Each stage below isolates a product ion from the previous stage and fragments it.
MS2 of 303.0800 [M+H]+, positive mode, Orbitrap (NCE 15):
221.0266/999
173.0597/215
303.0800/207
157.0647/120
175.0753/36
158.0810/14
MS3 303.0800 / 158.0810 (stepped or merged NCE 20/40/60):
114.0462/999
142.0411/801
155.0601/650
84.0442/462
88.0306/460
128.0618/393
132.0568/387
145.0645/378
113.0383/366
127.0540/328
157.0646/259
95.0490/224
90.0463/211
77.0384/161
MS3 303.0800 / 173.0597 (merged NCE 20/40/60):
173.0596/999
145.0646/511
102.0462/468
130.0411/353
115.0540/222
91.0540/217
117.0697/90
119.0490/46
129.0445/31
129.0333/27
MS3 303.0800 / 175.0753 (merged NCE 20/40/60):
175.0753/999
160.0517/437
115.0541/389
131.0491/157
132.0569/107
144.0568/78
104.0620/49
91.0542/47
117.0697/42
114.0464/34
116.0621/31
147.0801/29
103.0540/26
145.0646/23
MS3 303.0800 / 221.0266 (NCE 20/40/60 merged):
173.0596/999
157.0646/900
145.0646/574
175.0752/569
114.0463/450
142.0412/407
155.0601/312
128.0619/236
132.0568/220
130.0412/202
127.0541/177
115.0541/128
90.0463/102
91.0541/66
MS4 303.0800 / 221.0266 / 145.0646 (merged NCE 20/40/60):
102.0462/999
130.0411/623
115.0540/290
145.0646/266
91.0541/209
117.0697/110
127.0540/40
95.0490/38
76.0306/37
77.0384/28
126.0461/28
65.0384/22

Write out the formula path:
C15H15N2O3S+, minus C4H6N2 gives C11H9O3S+, minus CO2S gives C10H9O+
FORMULA	C15H14N2O3S
SMILES	COc1ccc(S(=O)(=O)n2cnc(C)c2)c2ccccc12
